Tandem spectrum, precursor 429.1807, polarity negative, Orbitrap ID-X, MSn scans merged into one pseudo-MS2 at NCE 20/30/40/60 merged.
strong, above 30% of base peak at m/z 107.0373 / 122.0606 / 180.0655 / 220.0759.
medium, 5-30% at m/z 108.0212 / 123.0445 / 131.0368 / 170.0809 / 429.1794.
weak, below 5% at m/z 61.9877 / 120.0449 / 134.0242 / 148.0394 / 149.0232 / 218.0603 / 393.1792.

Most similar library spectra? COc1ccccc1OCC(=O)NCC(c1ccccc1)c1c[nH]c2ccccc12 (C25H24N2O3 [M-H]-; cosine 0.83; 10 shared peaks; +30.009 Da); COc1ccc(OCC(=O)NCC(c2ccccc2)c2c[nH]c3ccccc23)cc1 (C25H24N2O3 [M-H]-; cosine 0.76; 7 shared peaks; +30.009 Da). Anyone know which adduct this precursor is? [M-H]-. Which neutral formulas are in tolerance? C17H32ClFN2O7 (-0.5 ppm), C26H26N2O4 (-3.0 ppm), C17H28FN6O4P (-3.2 ppm); 75 CHNOPSFCl formulas within 5 ppm. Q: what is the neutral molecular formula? C26H26N2O4. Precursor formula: C26H25N2O4-. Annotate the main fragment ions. 220.0759 C15H10NO-; 180.0655 C9H10NO3-; 123.0445 C7H7O2-; 122.0606 C7H8NO-; 108.0212 C6H4O2-. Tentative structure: COc1ccc(C(CNC(=O)COc2ccccc2OC)c2c[nH]c3ccccc23)cc1.
